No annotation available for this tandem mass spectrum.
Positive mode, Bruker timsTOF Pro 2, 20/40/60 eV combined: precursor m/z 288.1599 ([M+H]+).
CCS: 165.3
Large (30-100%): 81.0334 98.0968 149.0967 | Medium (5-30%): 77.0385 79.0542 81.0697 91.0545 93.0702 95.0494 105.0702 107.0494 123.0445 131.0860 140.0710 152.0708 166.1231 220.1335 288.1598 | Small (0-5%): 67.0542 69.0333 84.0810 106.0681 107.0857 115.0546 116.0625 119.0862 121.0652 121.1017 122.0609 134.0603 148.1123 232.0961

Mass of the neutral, [M+H]+ basis: 288.1599 - 1.0073 = 287.1526 Da
Within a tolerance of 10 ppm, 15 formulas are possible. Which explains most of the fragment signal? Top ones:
C17H21NO3 +1.7 ppm, 97%
C14H22FNO4 -2.3 ppm, 89%
C12H22ClN5O +4.7 ppm, 89%
C11H22N5O2P +5.3 ppm, 98%
C10H18FN7O2 +7.0 ppm, 97%
Fragment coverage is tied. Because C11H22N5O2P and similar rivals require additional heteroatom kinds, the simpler C17H21NO3 is chosen (+1.7 ppm; RDBE 8).
Explaining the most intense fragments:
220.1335 C13H18NO2+, loss of C4H4O
166.1231 C10H16NO+, loss of C7H6O2
152.0708 C8H10NO2+, loss of C9H12O
149.0967 C10H13O+, loss of C7H9NO2
140.0710 C7H10NO2+, loss of C10H12O
123.0445 C7H7O2+, loss of C10H15NO
98.0968 C6H12N+, loss of C11H10O3
91.0545 C7H7+, loss of C10H15NO3
81.0334 C5H5O+, loss of C12H17NO2
Which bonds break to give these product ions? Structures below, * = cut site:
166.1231 *N1CCC(C)CC1c1ccco1
152.0708 *CN(*)C(=O)CCc1ccco1
149.0967 *CCC(C)CC(*)c1ccco1
140.0710 *N(*)C(=O)CCc1ccco1
The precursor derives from 3-(furan-2-yl)-1-[2-(furan-2-yl)-4-methylpiperidin-1-yl]propan-1-one (C17H21NO3), SMILES CC1CCN(C(=O)CCc2ccco2)C(c2ccco2)C1.
